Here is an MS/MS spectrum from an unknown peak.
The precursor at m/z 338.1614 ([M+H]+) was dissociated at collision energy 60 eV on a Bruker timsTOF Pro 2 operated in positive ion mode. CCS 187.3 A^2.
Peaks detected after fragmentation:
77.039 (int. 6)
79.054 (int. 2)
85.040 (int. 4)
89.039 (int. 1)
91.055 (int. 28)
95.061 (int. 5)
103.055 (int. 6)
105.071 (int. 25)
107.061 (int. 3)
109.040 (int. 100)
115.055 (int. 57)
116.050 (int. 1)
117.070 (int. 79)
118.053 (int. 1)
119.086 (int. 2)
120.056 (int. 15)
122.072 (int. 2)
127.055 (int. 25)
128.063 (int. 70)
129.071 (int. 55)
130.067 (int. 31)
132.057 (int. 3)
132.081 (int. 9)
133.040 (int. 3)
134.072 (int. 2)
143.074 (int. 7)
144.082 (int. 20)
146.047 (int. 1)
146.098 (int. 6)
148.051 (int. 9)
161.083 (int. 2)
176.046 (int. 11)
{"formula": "C18H19N5O2", "groups": "amide, secondary amine, benzene ring, pyrazole", "smiles": "Cn1ccc(-c2cc(C(=O)NCC3Cc4ccccc4CN3)no2)n1"}
